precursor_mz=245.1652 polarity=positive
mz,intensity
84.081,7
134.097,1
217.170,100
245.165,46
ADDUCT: [M+H]+
FORMULA: C15H20N2O
FRAGMENTS: 217.170 C14H21N2+; 84.081 C5H10N+
DIAGNOSTIC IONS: 84.081 = tetrahydropyridinium (piperidine type)
SMILES: O=C1NC(Cc2ccccc2)CN2CCCCC12
NAME: Verruculotoxin
REPORTED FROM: Talaromyces verruculosus
INSTRUMENT: Orbitrap ID-X
COLLISION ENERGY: NCE 20
